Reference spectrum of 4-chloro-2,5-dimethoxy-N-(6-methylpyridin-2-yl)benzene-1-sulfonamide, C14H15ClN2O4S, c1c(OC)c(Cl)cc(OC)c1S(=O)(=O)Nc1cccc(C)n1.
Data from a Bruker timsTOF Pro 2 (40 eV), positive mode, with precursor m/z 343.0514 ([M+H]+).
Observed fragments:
<pre>
> 108.068 100 C6H8N2+
> 108.057 48
> 141.011 27 C7H6ClO+
> 77.038 27 C6H5+
> 81.057 25
> 143.026 23 C7H8ClO+
> 80.049 20 C5H6N+
> 157.005 18 C7H6ClO2+
> 159.021 17 C7H8ClO2+
> 124.052 16
> 111.000 16 C6H4Cl+
> 172.029 15 C8H9ClO2+
</pre>
CCS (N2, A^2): 174.2
